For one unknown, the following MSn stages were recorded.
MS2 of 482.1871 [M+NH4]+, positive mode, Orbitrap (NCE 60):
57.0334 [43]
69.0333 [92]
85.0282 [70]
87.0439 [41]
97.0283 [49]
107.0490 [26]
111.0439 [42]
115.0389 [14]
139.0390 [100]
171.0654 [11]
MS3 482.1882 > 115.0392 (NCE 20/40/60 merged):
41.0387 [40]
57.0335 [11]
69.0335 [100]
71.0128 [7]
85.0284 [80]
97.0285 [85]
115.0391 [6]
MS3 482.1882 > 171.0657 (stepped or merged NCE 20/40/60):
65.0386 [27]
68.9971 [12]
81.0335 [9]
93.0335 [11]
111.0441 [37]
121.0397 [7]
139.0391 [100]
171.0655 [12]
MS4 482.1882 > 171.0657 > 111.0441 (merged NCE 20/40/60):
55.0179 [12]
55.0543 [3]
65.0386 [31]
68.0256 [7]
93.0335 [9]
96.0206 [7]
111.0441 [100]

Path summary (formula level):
C19H32NO13+ -(C14H25NO10)-> C5H7O3+
C19H32NO13+ -(C11H21NO9)-> C8H11O4+ -(C2H4O2)-> C6H7O2+
- Provide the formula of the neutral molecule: C19H28O13
- How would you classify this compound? Carbohydrates and carbohydrate conjugates
- Annotation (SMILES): COc1cc(OC2OC(COC3OCC(O)(CO)C3O)C(O)C(O)C2O)cc(OC)c1O
